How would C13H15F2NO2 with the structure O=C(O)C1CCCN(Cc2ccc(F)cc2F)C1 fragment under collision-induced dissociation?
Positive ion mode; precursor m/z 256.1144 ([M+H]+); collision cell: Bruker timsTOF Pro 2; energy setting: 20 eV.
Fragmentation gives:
127.0359 1.00 = C7H5F2+,
256.1149 0.93 = C13H16F2NO2+,
210.1093 0.06 = C12H14F2N+,
238.1047 0.05 = C13H14F2NO+,
128.0713 0.05 = C6H10NO2+
